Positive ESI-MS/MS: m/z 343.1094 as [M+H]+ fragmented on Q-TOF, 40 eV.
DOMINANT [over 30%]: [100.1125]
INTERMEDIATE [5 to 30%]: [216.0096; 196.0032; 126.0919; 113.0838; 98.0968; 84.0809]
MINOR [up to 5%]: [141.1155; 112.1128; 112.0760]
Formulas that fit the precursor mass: C12H23ClN2O5S (+1.5 ppm), C16H17F3N2OS (+2.2 ppm), C18H18N2O3S (-4.9 ppm), C10H20Cl2F4N4 (+5.9 ppm), C17H18F3O2P (+7.2 ppm); 90 CHNOPSFCl formulas within 10 ppm. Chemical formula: C16H17F3N2OS. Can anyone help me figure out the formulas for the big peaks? 216.0096 C9H5F3NS+, 100.1125 C6H14N+, 84.0809 C5H10N+. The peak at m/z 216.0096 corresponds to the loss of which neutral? C7H13NO. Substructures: amide, nitrile, thioether, benzene ring, piperidine, trifluoromethyl. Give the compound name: 4-{[2-(4-methylpiperidin-1-yl)-2-oxoethyl]sulfanyl}-2-(trifluoromethyl)benzonitrile. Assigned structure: CC1CCN(C(=O)CSc2ccc(C#N)c(C(F)(F)F)c2)CC1.
